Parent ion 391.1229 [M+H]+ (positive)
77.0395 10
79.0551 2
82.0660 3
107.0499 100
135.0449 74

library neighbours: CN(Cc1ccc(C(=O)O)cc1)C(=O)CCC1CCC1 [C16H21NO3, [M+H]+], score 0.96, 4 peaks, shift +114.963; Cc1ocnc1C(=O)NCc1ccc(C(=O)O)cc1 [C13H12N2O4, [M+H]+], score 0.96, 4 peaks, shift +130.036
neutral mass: 390.1146
formula: C20H20ClFN2O3
precursor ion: C20H21ClFN2O3+
groups: carboxylic acid; amide; tertiary amine; benzene ring; piperidine; aryl fluoride; aryl chloride
name: 4-({4-[(3-chloro-4-fluorophenyl)carbamoyl]piperidin-1-yl}methyl)benzoic acid
smiles: O=C(O)c1ccc(CN2CCC(C(=O)Nc3ccc(F)c(Cl)c3)CC2)cc1
instrument: Bruker timsTOF Pro 2
collision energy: 60 eV
ccs: 197.3
